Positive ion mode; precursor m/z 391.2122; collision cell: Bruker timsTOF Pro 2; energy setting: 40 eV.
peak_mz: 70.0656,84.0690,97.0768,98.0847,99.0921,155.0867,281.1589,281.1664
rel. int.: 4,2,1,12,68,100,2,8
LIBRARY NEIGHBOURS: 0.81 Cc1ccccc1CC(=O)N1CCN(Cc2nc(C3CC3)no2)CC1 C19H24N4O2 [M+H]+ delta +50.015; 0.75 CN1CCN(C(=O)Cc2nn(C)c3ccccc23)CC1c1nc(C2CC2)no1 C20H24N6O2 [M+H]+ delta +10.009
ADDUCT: [M+H]+
NEUTRAL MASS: 390.2056
FORMULA: C23H26N4O2
SMILES: CC(C(=O)N1CCN(C)C(c2nc(C3CC3)no2)C1)c1ccc2ccccc2c1
NAME: 1-[3-(3-cyclopropyl-1,2,4-oxadiazol-5-yl)-4-methylpiperazin-1-yl]-2-(naphthalen-2-yl)propan-1-one
